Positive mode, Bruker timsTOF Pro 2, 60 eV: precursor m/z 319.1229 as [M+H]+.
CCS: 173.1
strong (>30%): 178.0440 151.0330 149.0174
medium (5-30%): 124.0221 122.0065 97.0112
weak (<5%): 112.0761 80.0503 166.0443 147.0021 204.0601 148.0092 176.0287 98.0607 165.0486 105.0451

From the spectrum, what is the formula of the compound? C15H18N4O2S. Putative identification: 1-(2-{7-methylthieno[3,2-d]pyrimidin-4-yl}-5-oxa-2,8-diazaspiro[3.5]nonan-8-yl)ethan-1-one. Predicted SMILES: CC(=O)N1CCOC2(C1)CN(c1ncnc3c(C)csc13)C2.
